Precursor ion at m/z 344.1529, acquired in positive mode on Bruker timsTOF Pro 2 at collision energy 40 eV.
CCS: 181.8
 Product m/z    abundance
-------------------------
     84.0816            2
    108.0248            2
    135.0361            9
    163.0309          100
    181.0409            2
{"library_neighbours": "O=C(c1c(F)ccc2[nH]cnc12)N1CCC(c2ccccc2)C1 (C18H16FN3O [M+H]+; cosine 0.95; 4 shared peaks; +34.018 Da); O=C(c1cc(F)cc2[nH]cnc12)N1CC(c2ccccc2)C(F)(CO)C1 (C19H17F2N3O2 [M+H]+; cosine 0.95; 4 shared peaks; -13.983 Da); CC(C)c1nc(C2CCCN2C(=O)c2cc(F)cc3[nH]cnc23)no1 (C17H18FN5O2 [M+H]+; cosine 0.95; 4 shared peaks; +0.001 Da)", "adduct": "[M+H]+", "candidate_formulas": "C17H27ClNO2P (-3.4 ppm), C17H18FN5O2 (+3.4 ppm), C20H25NS2 (+8.1 ppm); 49 CHNOPSFCl formulas within 10 ppm", "formula": "C17H18FN5O2", "smiles": "CCc1nc(C2CCCCN2C(=O)c2cc(F)cc3[nH]cnc23)no1"}
